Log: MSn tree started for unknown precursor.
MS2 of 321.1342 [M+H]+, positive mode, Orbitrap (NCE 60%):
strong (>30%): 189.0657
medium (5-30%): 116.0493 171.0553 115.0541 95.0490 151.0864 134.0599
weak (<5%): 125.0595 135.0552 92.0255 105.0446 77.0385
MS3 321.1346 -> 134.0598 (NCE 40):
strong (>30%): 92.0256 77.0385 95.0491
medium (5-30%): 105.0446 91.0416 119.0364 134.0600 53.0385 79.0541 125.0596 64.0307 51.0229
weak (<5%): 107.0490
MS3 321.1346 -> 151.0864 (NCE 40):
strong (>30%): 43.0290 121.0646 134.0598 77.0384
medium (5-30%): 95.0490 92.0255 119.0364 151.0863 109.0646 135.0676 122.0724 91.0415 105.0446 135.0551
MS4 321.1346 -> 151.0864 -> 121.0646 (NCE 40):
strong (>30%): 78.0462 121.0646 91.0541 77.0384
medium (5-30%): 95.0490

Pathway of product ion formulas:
C18H17N4O2+ -(C10H9N3O)-> C8H8NO+
C18H17N4O2+ -(C10H6N2O)-> C8H11N2O+ -(H2N2)-> C8H9O+
Question: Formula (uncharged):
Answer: C18H16N4O2
Question: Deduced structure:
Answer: N(=Cc1ccc(OC)cc1)NC(=O)c1cc(-c2ccccc2)n[nH]1
